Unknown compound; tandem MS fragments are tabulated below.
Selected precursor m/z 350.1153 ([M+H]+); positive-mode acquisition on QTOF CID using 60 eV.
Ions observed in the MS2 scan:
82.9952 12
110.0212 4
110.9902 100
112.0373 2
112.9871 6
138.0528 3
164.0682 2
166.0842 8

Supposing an [M+H]+ ion, M works out to 350.1153 - 1.0073 = 349.1080 Da.
With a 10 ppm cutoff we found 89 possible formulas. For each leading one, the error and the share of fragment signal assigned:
C13H17F2N3O6 -1.5 ppm, 100%
C14H18F3N3O2S +2.4 ppm, 100%
C16H19N3O4S -4.6 ppm, 100%
Coverage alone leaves C14H18F3N3O2S and C13H17F2N3O6 tied. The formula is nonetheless C14H18F3N3O2S (+2.4 ppm, RDBE 6).
Formulas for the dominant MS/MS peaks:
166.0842 C7H11F3N+, loss of C7H8N2O2S
138.0528 C5H7F3N+, loss of C9H12N2O2S
110.9902 C5H3OS+, loss of C9H16F3N3O
110.0212 C3H3F3N+, loss of C11H16N2O2S
82.9952 C4H3S+, loss of C10H16F3N3O2
Fragment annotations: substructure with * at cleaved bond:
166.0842 *CC1CCN(CC(F)(F)F)C1
138.0528 *CCN(C*)CC(F)(F)F
110.9902 *C(=O)c1ccsc1
82.9952 *c1ccsc1
So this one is 2-[(thiophen-3-yl)formamido]-N-{[1-(2,2,2-trifluoroethyl)pyrrolidin-3-yl]methyl}acetamide, C14H18F3N3O2S, with SMILES O=C(CNC(=O)c1ccsc1)NCC1CCN(CC(F)(F)F)C1.
Closely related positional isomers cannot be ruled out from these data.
